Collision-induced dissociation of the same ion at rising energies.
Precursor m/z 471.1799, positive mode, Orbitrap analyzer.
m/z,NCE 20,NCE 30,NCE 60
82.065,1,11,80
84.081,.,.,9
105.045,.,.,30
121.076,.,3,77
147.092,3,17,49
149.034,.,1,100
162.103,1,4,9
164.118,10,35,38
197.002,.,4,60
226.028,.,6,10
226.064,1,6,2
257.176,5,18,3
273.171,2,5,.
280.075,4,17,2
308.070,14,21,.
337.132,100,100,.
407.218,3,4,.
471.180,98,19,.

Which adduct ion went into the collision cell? [M+H]+. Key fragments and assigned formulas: 337.132 C15H21N4O3S+, 308.070 C13H14N3O4S+, 280.075 C12H14N3O3S+, 257.176 C15H21N4+, 226.028 C8H8N3O3S+, 197.002 C7H5N2O3S+, 164.118 C9H14N3+, 147.092 C9H11N2+. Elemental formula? C22H26N6O4S. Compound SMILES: O=C(C1CCN(S(=O)(=O)c2ccc(-c3ccn[nH]3)o2)CC1)N1CCN(c2ccccn2)CC1. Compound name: 1-(1-{[5-(1H-PYRAZOL-5-YL)FURAN-2-YL]SULFONYL}PIPERIDINE-4-CARBONYL)-4-(PYRIDIN-2-YL)PIPERAZINE.
